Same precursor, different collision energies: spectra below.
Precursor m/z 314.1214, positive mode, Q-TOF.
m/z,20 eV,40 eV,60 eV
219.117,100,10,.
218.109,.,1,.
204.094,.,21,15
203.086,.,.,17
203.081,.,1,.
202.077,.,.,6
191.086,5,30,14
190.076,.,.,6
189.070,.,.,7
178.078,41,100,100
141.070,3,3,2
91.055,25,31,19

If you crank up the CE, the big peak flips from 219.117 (C17H15+) to 178.078 (C14H10+).
How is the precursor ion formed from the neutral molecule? [M+H]+. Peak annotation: 219.117 C17H15+, 204.094 C16H12+, 203.086 C16H11+, 191.086 C15H11+, 178.078 C14H10+, 91.055 C7H7+. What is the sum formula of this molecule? C18H19NO2S. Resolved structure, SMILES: O=S(C)(=O)NCC1CC2c3ccccc3C1c1ccccc12. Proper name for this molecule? N-({tetracyclo[6.6.2.0^{2,7}.0^{9,14}]hexadeca-2,4,6,9,11,13-hexaen-15-yl}methyl)methanesulfonamide.
